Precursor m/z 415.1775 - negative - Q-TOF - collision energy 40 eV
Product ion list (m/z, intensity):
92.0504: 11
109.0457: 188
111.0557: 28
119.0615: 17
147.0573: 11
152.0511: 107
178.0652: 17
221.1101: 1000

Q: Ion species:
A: [M+HCOO]-
Q: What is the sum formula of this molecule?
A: C20H23FN4O2
Q: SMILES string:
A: c1(C)ccc(C(=O)N2CCN(C(=O)NCc3ccncc3C)CC2)cc1F
Q: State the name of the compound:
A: 4-(3-fluoro-4-methylbenzoyl)-N-[(3-methylpyridin-4-yl)methyl]piperazine-1-carboxamide
